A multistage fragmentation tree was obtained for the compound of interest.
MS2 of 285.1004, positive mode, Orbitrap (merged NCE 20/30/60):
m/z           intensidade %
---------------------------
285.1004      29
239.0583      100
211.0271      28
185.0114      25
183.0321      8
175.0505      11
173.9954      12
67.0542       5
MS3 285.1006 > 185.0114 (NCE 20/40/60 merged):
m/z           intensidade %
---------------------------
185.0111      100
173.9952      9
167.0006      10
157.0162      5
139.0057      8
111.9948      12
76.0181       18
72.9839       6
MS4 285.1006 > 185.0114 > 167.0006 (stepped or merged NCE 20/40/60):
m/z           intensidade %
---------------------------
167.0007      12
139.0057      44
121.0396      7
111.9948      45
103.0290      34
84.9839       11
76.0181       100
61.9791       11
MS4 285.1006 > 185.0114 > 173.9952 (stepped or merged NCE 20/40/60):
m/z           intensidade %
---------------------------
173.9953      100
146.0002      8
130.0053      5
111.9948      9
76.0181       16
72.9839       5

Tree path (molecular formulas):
C13H18ClN2O3+ -(C6H12O)-> C7H6ClN2O2+ -(H2O)-> C7H4ClN2O+
Adduct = [M+H]+
Formula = C13H17ClN2O3
Smiles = CCOC1CCCN(c2ncc(C(=O)O)cc2Cl)C1
